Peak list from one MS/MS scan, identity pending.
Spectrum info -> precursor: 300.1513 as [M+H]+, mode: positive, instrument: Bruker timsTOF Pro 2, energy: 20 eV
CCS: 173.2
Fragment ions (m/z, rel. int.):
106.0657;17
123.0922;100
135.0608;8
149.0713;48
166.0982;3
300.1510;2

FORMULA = C17H18FN3O
SMILES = Cc1ccc(CNC(=O)NC2CCc3ccc(F)cc32)nc1
NAME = 3-(6-fluoro-2,3-dihydro-1H-inden-1-yl)-1-[(5-methylpyridin-2-yl)methyl]urea
